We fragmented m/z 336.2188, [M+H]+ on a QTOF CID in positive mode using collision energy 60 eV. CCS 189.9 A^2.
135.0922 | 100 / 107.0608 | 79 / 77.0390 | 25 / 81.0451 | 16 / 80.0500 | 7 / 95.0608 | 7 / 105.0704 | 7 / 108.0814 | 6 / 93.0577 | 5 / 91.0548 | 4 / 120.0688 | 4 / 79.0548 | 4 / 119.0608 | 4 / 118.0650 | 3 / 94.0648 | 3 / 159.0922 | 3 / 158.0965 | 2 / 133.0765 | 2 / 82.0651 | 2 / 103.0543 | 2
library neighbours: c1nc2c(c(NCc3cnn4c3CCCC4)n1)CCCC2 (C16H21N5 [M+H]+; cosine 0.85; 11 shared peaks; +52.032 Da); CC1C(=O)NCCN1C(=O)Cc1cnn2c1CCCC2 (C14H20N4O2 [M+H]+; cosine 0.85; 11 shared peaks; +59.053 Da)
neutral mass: 335.2110
candidate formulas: C20H25N5 (+1.6 ppm), C19H30ClN3 (-3.9 ppm), C14H27F2N5O2 (-5.2 ppm), C14H30ClN5O2 (+8.1 ppm), C17H29N5S (-8.5 ppm); 18 CHNOPSFCl formulas within 10 ppm
formula: C20H25N5
fragments: 135.0922 C8H11N2+, 107.0608 C6H7N2+, 77.0390 C6H5+
smiles: Cc1ccc(C)c(-n2ncc(NC(C)c3cc4n(n3)CCC4)c2C)c1
name: 1-(2,5-dimethylphenyl)-5-methyl-N-(1-{4H,5H,6H-pyrrolo[1,2-b]pyrazol-2-yl}ethyl)-1H-pyrazol-4-amine
